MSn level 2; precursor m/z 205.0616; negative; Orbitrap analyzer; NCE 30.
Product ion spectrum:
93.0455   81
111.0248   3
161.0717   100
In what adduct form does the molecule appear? [M-H]-
Which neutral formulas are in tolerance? C8H12F2N2S (-0.2 ppm), C10H10N2O3 (-1.3 ppm), C5H11ClN6O (+2.9 ppm)
Formula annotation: C10H10N2O3
Elucidated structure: O=C(O)C1CC1C(=O)Nc1ccncc1
Name: rac-(1r,2s)-2-[(pyridin-4-yl)carbamoyl]cyclopropane-1-carboxylic acid
